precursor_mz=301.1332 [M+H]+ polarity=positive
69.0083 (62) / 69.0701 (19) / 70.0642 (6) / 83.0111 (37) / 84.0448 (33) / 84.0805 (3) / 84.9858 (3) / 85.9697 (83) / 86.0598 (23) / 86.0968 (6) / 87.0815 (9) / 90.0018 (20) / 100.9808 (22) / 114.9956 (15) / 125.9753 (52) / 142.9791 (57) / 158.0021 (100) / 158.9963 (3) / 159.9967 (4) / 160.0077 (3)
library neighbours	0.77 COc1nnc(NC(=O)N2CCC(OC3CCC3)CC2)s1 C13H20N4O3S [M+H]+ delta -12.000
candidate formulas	C12H17F5N2O (-0.6 ppm), C12H20N4O3S (+1.0 ppm), C11H22ClFN2O4 (+2.4 ppm), C14H21ClF4 (-2.9 ppm), C10H22FN2O5P (+3.0 ppm); 36 CHNOPSFCl formulas within 10 ppm
formula	C12H20N4O3S
fragments	158.0021 C4H4N3O2S+; 125.9753 C3N3OS+; 85.9697 C2NOS+; 83.0111 C4H3O2+; 69.0083 C2HN2O+
smiles	COc1nnc(NC(=O)N2CCCOC(C(C)C)C2)s1
instrument	Bruker timsTOF Pro 2
collision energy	60 eV
ccs	169.9
